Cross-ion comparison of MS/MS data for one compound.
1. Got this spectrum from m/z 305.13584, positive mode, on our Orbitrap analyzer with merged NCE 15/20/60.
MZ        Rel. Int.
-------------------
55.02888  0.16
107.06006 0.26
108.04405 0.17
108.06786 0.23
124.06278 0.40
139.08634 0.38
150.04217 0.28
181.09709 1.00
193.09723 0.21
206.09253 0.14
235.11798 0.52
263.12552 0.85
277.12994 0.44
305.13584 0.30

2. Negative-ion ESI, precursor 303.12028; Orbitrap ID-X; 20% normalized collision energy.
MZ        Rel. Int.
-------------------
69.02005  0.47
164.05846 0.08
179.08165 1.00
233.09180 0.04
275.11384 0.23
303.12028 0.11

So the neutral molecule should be 304.1286 from 305.13584 as [M+H]+, 304.1276 from 303.12028 as [M-H]-.
Formula: C13H16N6O3
Fragments: from the [M-H]- precursor, 69.02005 CHN4-
Smiles: COc1ccc(NC(C)=O)cc1NC(=O)CCn1cnnn1
